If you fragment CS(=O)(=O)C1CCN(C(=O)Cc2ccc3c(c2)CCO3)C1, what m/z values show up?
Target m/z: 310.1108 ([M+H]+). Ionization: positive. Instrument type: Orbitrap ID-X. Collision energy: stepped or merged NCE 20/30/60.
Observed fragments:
- large (30-100%): 133.0647 [C9H9O+],150.0583 [C5H12NO2S+],310.1110 [C15H20NO4S+]
- medium (5-30%): 70.0648 [C4H8N+],105.0697 [C8H9+]
- small (0-5%): 71.0727 [C4H9N+],79.0539 [C6H7+],103.0540 [C8H7+]
